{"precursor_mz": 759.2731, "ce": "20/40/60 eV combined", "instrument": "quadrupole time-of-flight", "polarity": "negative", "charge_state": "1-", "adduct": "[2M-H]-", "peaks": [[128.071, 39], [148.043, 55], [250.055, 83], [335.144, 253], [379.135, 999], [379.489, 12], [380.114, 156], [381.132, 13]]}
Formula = C18H24N2O5S
Groups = carboxylic acid; amide; sulfonamide; benzene ring; piperidine
Smiles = N1(C(=O)c2ccccc2)CCCC(S(=O)(=O)N2CCCC(C(=O)O)C2)C1
